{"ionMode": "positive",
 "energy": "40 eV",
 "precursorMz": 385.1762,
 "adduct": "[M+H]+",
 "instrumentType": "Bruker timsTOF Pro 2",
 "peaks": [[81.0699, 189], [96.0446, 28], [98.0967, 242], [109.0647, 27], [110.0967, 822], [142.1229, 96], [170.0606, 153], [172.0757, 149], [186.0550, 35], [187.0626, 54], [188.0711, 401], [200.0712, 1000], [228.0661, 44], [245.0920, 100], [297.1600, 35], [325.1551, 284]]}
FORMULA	C21H24N2O5
SMILES	COC(=O)C1(NC(=O)COc2ccc(Oc3ccccn3)cc2)CCCCC1
